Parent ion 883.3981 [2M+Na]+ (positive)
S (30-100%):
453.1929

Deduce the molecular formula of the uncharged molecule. C22H30N4O3S. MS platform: Bruker timsTOF Pro 2. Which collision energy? 60 eV. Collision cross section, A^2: 286.6.
